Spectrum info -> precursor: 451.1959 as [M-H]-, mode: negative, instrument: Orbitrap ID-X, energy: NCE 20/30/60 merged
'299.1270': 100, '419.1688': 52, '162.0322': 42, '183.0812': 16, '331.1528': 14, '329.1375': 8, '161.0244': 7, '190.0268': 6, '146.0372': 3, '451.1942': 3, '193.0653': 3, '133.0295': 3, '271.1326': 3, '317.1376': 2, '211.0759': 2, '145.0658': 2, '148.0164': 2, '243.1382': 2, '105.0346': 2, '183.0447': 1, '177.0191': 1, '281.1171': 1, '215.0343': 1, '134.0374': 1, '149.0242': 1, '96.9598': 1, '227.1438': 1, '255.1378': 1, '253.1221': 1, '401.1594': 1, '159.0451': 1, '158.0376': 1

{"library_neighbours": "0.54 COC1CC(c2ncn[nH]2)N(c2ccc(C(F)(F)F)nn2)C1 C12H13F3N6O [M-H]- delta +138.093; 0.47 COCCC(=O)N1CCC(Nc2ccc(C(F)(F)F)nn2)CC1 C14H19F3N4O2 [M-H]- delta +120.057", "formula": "C23H32O9", "fragments": "419.1688 C22H27O8-; 331.1528 C19H23O5-; 329.1375 C19H21O5-; 299.1270 C18H19O4-; 162.0322 C9H6O3-", "neutral_losses": "CH4O (methanol) to 419.1688", "class": "Organic oxygen compounds > Organooxygen compounds > Carbohydrates and carbohydrate conjugates", "np_class": "Polyketides > Aromatic polyketides", "groups": "ester; phenol; alcohol; methoxy; benzene ring", "smiles": "CCCC=CC=CCCc1cc(O)c(C2OC(CO)C(O)C(O)C2O)c(O)c1C(=O)OC", "reported_from": "Aspergillus carneus"}
